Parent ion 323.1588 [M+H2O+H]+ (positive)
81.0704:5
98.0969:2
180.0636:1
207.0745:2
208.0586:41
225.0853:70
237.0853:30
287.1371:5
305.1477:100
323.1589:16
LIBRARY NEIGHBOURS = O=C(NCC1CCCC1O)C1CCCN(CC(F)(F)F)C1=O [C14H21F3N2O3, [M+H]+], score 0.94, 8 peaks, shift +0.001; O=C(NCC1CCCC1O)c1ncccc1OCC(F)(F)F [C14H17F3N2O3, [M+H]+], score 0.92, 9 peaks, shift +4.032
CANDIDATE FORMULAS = C7H19F3N8S (+1.3 ppm), C16H20N2O4 (-4.4 ppm), C16H26ClFS (-6.0 ppm); 31 CHNOPSFCl formulas within 10 ppm
FORMULA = C16H20N2O4
SMILES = O=C(C1=CC(O)C(O)C(O)C1)N1CCCC1c1ccncc1
INSTRUMENT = Bruker timsTOF Pro 2
COLLISION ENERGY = 20 eV
CCS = 169.6
